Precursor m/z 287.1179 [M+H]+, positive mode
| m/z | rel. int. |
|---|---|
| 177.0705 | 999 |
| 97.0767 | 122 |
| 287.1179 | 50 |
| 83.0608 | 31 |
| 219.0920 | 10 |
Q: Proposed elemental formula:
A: C11H18N4O3S
Q: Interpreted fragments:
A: 177.0705 C6H13N2O2S+, 97.0767 C5H9N2+, 83.0608 C4H7N2+
Q: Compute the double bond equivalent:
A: 5
Q: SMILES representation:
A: CS(=O)(=O)N1CCN(Cc2noc(C3CC3)n2)CC1
Q: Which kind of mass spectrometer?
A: Bruker timsTOF Pro 2
Q: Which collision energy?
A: stepped 20/40/60 eV
Q: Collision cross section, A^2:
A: 165.4
